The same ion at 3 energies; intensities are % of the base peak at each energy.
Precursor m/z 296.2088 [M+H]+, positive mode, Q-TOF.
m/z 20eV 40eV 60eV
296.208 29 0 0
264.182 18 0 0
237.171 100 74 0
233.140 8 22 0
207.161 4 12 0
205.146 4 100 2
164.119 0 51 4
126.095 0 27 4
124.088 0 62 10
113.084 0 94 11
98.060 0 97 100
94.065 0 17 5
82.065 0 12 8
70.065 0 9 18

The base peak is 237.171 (C12H21N4O+) when the collision energy is low and 98.060 (C5H8NO+) when it is high.
Formula	C14H25N5O2
Smiles	CNC(=O)C1(COC)CCCN1Cc1n[nH]c(C(C)C)n1
